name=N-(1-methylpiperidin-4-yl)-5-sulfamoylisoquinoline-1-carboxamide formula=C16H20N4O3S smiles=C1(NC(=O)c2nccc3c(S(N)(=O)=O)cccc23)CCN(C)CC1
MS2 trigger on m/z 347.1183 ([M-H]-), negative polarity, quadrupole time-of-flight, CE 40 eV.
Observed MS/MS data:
143.0617	100	C9H7N2-
207.0232	35	C9H7N2O2S-
283.1566	34
347.1190	16	C16H19N4O3S-
77.9662	4	NO2S-
144.0455	3
Collision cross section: 192.3
